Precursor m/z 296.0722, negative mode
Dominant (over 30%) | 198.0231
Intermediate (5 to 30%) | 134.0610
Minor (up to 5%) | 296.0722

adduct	[M-H]-
candidate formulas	C9H13F6NO3 (-1.6 ppm), C11H20ClNO4S (-2.3 ppm), C12H15N3O4S (+3.9 ppm); 22 CHNOPSFCl formulas within 5 ppm
formula	C12H15N3O4S
fragments	198.0231 C8H8NO3S-, 134.0610 C8H8NO-
groups	amide, lactam, sulfonamide, benzene ring, piperazine
smiles	N(C)C(=O)c1cccc(S(=O)(=O)N2CCNC(=O)C2)c1
instrument	Orbitrap ID-X
collision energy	20% (normalized)
